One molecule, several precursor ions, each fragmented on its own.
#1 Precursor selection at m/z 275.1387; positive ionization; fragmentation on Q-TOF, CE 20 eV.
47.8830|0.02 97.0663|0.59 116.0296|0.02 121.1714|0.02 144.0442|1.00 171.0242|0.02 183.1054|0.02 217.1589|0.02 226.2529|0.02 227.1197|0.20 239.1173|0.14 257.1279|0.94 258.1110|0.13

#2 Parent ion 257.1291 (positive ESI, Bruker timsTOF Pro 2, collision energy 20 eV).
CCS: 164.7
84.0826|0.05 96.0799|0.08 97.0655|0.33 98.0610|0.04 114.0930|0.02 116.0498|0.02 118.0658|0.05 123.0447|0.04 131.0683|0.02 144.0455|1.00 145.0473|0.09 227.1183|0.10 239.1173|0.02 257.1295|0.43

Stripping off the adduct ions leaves 274.1314 from 275.1387 as [M+H]+, 274.1324 from 257.1291 as [M+H-H2O]+.
Composition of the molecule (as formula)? C15H18N2O3. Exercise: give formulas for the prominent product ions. from the [M+H-H2O]+ precursor, 227.1183 C14H15N2O+, 144.0455 C9H6NO+, 118.0658 C8H8N+, 97.0655 C6H9O+, 96.0799 C6H10N+. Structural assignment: O=C(NCC1(O)CCOCC1)c1cc2ccccc2[nH]1.
